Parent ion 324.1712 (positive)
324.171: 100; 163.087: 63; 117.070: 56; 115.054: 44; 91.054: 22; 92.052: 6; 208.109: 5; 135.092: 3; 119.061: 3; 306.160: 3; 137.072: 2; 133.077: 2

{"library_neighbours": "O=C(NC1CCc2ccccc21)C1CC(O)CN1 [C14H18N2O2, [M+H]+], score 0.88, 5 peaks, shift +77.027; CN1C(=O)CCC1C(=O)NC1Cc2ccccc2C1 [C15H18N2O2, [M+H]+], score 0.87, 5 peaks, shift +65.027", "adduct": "[M+H]+", "formula": "C19H21N3O2", "fragments": "208.109 C10H14N3O2+; 163.087 C9H11N2O+; 135.092 C8H11N2+; 119.061 C7H7N2+; 117.070 C9H9+; 115.054 C9H7+; 91.054 C7H7+", "smiles": "O=C(NCC1Cc2ccccc21)c1cc(N2CCOCC2)ccn1", "instrument": "Bruker timsTOF Pro 2", "collision_energy": "20/40/60 eV combined", "ccs": "176.3"}
